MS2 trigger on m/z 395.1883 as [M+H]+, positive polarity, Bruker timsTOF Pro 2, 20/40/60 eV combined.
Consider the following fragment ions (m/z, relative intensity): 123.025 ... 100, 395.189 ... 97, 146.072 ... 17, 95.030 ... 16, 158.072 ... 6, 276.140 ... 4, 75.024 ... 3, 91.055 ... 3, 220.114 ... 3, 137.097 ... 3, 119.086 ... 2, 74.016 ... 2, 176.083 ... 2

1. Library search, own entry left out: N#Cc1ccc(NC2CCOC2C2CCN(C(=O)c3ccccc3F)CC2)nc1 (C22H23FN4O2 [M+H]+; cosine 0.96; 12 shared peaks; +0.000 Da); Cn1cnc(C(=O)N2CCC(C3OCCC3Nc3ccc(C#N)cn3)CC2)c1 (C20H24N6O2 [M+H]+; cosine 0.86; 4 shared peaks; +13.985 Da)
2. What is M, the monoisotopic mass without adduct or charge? 394.1805
3. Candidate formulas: C16H28ClF5N2O (0.0 ppm), C15H28F5N2O2P (+0.4 ppm), C22H23FN4O2 (+1.3 ppm), C22H26N4OS (-4.3 ppm); 99 CHNOPSFCl formulas within 10 ppm
4. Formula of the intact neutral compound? C22H23FN4O2
5. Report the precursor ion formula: C22H24FN4O2+
6. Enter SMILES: N#Cc1cccnc1NC1CCOC1C1CCN(C(=O)c2ccccc2F)CC1
7. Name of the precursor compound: rac-2-{[(2R,3S)-2-[1-(2-fluorobenzoyl)piperidin-4-yl]oxolan-3-yl]amino}pyridine-3-carbonitrile
